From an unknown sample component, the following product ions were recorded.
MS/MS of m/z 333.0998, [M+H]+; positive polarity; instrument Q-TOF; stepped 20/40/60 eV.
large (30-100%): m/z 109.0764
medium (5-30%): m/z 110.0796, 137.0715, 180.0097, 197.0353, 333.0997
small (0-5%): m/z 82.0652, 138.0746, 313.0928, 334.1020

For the [M+H]+ case the neutral comes to 333.0998 - 1.0073 = 332.0925 Da.
Of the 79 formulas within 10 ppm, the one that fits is C13H15F3N4OS (+2.0 ppm, RDBE 7).
Reading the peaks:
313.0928 C13H15F2N4OS+, loss of hydrogen fluoride (FH)
197.0353 C6H8F3N2S+, loss of C7H8N2O
180.0097 C6H5F3NS+, loss of C7H11N3O
137.0715 C7H9N2O+, loss of C6H7F3N2S
109.0764 C6H9N2+, loss of C7H7F3N2OS
Annotation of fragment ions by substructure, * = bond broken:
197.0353 *NC(c1nc(C)cs1)C(F)(F)F
180.0097 *C(c1nc(C)cs1)C(F)(F)F
137.0715 *C(=O)Cc1cnn(C)c1C
109.0764 *Cc1cnn(C)c1C
Output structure n1c(C)csc1C(NC(=O)Cc1cnn(C)c1C)C(F)(F)F, formula C13H15F3N4OS.
